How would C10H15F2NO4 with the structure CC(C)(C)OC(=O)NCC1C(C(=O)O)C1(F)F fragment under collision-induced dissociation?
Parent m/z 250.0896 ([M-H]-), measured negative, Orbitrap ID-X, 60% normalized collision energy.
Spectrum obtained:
(178.006,2%),(112.020,20%),(84.025,13%),(73.065,14%),(64.019,18%),(57.034,34%),(41.998,100%)
